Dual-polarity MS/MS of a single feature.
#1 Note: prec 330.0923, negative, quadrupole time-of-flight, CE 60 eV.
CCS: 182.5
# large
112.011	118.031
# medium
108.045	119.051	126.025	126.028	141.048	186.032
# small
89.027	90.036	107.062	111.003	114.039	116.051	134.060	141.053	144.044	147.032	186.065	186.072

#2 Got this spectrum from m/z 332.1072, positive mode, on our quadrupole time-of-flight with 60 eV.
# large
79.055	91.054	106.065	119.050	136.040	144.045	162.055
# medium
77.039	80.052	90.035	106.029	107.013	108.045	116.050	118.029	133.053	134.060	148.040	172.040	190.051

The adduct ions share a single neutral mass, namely 331.0996 from 330.0923 as [M-H]-, 331.0999 from 332.1072 as [M+H]+.
Suggest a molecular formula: C16H17N3O3S. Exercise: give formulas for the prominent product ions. from the [M-H]- precursor, 141.048 C6H9N2S-; 119.051 C8H7O-; 118.031 C7H4NO-; 112.011 C4H4N2S-; 108.045 C6H6NO-. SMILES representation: O=C1Nc2cccc(C(=O)Nc3nc(CC)c(C)s3)c2OC1C.
